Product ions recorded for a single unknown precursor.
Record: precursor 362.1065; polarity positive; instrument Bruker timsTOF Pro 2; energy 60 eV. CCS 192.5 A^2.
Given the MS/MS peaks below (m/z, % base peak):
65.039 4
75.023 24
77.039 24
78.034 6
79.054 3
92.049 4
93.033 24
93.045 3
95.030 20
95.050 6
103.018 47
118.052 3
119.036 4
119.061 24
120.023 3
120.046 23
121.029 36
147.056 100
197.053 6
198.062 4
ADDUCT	[M+H]+
FRAGMENTS	121.029 C7H5O2+; 103.018 C7H3O+; 75.023 C6H3+
DIAGNOSTIC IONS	77.039 = phenyl
FORMULA	C16H13F2N5O3
RDBE	12
SMILES	NC(=O)c1ccc(OCc2nnnn2-c2ccc(OC(F)F)cc2)cc1
